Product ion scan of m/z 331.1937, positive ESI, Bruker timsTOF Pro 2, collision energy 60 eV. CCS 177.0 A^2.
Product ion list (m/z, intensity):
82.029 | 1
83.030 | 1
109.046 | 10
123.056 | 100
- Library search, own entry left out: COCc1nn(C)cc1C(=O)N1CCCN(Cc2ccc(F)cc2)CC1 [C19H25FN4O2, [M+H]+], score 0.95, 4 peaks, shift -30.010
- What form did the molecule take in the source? [M+H]+
- Anyone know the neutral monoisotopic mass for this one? 330.1856
- Which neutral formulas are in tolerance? C10H25ClF2N8 (+1.7 ppm), C18H23FN4O (+2.5 ppm), C18H31FS2 (+3.9 ppm), C18H26N4S (-4.2 ppm), C17H31ClN2S (-9.8 ppm); 29 CHNOPSFCl formulas within 10 ppm
- Formula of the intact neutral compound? C18H23FN4O
- Deduced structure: c1nn(C)c(C)c1C(=O)N1CCCN(Cc2ccc(F)cc2)CC1
